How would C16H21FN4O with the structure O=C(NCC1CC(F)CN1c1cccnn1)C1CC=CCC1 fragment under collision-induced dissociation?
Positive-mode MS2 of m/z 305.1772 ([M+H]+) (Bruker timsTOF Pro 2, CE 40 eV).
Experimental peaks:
[(79.0542 6) C6H7+; (81.0700 23) C6H9+; (82.0653 9) C5H8N+; (96.0557 5) C4H6N3+; (160.0879 32); (180.0941 100) C9H11FN3+; (197.1207 10) C9H14FN4+]
Ion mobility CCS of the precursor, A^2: 171.8
